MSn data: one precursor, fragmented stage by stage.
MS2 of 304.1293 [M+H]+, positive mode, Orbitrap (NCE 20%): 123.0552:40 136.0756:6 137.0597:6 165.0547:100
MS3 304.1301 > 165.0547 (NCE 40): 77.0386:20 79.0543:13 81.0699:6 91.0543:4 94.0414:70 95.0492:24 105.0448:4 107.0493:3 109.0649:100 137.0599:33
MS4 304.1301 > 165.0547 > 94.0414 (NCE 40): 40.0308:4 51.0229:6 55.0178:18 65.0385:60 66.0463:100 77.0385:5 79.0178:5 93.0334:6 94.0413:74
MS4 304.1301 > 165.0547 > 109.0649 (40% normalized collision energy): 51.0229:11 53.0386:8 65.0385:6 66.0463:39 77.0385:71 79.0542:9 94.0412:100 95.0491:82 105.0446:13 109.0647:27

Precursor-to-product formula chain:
C15H18N3O4+ -(C6H9N3O)-> C9H9O3+ -(C3H3O2)-> C6H6O+
C15H18N3O4+ -(C6H9N3O)-> C9H9O3+ -(C2O2)-> C7H9O+
1. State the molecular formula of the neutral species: C15H17N3O4
2. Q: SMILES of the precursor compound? CCn1cc(C(=O)NC(C(=O)O)c2ccc(OC)cc2)cn1
